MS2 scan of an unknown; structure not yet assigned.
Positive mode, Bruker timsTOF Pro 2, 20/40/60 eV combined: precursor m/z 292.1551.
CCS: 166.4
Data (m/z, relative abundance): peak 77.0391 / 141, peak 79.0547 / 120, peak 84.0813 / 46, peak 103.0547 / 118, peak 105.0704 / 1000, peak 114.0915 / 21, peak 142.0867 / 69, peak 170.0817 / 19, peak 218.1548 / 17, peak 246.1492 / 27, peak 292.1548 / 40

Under [M+H]+, neutral M equals 292.1551 - 1.0073 = 291.1478 Da.
Mass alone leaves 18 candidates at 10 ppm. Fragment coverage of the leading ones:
C16H21NO4 +2.6 ppm, 100%
C14H18FN5O -5.9 ppm, 94%
C10H22N5O3P +6.2 ppm, 93%
Fragments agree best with C16H21NO4, which has 7 rings plus double bonds and a +2.6 ppm error.
Explained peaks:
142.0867 C7H12NO2+, loss of C9H10O2
105.0704 C8H9+, loss of C8H13NO4
103.0547 C8H7+, loss of C8H15NO4
84.0813 C5H10N+, loss of C11H12O4; tetrahydropyridinium (piperidine type)
79.0547 C6H7+, loss of C10H15NO4
77.0391 C6H5+, loss of C10H17NO4; phenyl
Product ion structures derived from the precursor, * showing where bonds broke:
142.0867 *OCC(=O)N1CCCCC1*
105.0704 *CCc1ccccc1
103.0547 *CCc1ccccc1
84.0813 *C1CCCCN1*
All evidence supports C16H21NO4 with the connectivity O=C(O)C1CCCCN1C(=O)COCCc1ccccc1.
